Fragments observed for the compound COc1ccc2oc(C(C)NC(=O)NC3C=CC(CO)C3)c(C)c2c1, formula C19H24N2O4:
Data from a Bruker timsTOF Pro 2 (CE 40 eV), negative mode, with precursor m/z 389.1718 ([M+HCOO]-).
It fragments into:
    148.0537 11 (C9H8O2-)
    148.0591 2
    171.0680 2
    172.0773 3 (C11H10NO-)
    188.0714 8 (C11H10NO2-)
    189.0797 100 (C11H11NO2-)
    193.0982 3
    204.1032 27 (C12H14NO2-)
    215.0597 8
    230.0845 3 (C13H12NO3-)
CCS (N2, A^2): 200.1
